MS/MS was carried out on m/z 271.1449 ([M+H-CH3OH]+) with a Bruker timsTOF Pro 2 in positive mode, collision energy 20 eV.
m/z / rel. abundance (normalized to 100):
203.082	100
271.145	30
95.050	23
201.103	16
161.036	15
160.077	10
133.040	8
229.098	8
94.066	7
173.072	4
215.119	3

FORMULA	C17H22N2O3
SMILES	COC(C)(c1nc(-c2ccc(OC(C)C)cc2)no1)C1CC1
